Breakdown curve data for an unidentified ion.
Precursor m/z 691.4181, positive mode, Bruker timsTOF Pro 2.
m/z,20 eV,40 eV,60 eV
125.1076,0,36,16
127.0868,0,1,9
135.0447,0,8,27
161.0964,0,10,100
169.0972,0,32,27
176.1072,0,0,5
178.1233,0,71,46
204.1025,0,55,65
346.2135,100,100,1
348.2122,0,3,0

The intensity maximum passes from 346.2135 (C19H28N3O3+) at low energy to 161.0964 (C11H13O+) at high energy.
ADDUCT	[2M+H]+
FORMULA	C19H27N3O3
NAME	N-(1-acetylpiperidin-4-yl)-3-(4-methoxyphenyl)pyrrolidine-1-carboxamide
SMILES	N(C(=O)N1CCC(c2ccc(OC)cc2)C1)C1CCN(C(C)=O)CC1
